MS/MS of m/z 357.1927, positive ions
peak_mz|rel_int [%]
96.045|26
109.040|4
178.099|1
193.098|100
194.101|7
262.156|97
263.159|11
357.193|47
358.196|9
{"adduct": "[M+H]+", "formula": "C19H24N4O3", "fragments": "262.156 C14H20N3O2+; 193.098 C10H13N2O2+; 109.040 C5H5N2O+; 96.045 C5H6NO+", "groups": "amide; pyridine; pyrrolidine; pyrazole", "smiles": "N1(C(=O)c2cnn(C3CCOCC3)c2C)CCC(Oc2ccncc2)C1", "instrument": "Bruker timsTOF Pro 2", "collision_energy": "20 eV", "ccs": "195.9"}
